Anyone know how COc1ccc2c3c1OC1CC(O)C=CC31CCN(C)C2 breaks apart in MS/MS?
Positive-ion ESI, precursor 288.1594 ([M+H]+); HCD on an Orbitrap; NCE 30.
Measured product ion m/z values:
[58.0651,25](C3H8N+) [93.0698,5](C7H9+) [94.0649,2] [179.0855,3](C14H11+) [181.1012,11](C14H13+) [189.0911,3](C12H13O2+) [191.0856,4] [194.0725,2](C14H10O+) [198.0675,5](C13H10O2+) [209.0962,54](C15H13O+)
[213.0911,100](C14H13O2+) [227.1068,5](C15H15O2+) [231.1017,5](C14H15O3+) [239.1070,5](C16H15O2+) [241.1221,3](C16H17O2+) [270.1491,31](C17H20NO2+) [288.1597,29](C17H22NO3+)
